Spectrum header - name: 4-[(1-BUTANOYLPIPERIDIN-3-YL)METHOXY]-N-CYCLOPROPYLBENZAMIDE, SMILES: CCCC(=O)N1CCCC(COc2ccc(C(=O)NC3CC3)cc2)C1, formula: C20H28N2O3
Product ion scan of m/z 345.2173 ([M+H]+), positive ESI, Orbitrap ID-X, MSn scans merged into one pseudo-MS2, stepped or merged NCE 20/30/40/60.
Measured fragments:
mz,intensity,formula
98.096,100,C6H12N+
168.138,56,C10H18NO+
44.049,55,C2H6N+
41.039,11,C3H5+
306.170,10,
43.054,10,C3H7+
71.049,9,C4H7O+
69.070,7,C5H9+
288.160,6,C17H22NO3+
137.071,5,
236.128,4,
70.065,2,C4H8N+
